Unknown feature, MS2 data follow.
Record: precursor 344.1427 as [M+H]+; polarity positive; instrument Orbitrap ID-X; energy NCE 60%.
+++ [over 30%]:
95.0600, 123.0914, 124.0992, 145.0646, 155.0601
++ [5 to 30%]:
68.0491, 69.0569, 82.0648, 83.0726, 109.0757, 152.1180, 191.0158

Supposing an [M+H]+ ion, M works out to 344.1427 - 1.0073 = 343.1354 Da.
Elemental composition C18H21N3O2S (-0.1 ppm, RDBE 10), picked from 30 formulas within 5 ppm.
Can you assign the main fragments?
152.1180 C8H14N3+, loss of C10H8O2S
124.0992 C7H12N2+, loss of C11H10NO2S
123.0914 C7H11N2+, loss of C11H11NO2S
109.0757 C6H9N2+, loss of C12H13NO2S
95.0600 C5H7N2+, loss of C13H15NO2S
Explained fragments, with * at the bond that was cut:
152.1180 *N(C)Cc1cn(CC)nc1C
124.0992 *Cc1cn(CC)nc1C
123.0914 *Cc1cn(CC)nc1C
109.0757 *c1cn(CC)nc1C
So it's CCn1cc(CN(C)S(=O)(=O)c2ccc3ccccc3c2)c(C)n1, which fits C18H21N3O2S.
